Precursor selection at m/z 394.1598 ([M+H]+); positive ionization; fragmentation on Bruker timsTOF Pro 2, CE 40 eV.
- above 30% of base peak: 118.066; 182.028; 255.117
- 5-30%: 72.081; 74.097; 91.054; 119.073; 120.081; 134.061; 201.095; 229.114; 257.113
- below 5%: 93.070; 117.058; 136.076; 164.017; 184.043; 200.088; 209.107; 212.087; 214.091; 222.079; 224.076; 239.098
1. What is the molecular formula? C19H24FN3O3S
2. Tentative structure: CCN(CC)S(=O)(=O)c1cc(NCC(=O)Nc2ccccc2F)ccc1C
